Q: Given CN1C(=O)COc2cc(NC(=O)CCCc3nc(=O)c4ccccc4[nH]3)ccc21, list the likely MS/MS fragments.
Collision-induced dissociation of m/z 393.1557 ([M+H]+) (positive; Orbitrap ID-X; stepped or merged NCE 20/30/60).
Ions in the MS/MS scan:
| m/z | rel. int. | ion |
|---|---|---|
| 215.0814 | 100 | C12H11N2O2+ |
| 187.0864 | 83 | C11H11N2O+ |
| 393.1558 | 23 | C21H21N4O4+ |
| 173.0708 | 5 | C10H9N2O+ |
| 55.0177 | 4 | C3H3O+ |
| 161.0708 | 3 | C9H9N2O+ |
